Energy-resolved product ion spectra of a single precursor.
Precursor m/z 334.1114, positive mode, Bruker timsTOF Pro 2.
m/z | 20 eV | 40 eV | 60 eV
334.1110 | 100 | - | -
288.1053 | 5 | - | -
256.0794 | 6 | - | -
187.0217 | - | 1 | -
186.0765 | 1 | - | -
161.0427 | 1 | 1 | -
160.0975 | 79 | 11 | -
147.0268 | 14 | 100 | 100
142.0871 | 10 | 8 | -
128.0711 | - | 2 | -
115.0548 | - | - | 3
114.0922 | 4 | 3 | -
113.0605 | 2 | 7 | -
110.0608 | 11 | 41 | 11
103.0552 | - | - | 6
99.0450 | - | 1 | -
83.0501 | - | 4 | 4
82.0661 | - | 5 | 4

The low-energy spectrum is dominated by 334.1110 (C17H20NO4S+), the high-energy spectrum by 147.0268 (C9H7S+).
Precursor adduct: [M+H]+
Major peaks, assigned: 160.0975 C7H14NO3+; 147.0268 C9H7S+; 110.0608 C6H8NO+
Anyone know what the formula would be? C17H19NO4S
In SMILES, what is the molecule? COCC1(C(=O)O)CCN(C(=O)Cc2csc3ccccc23)C1
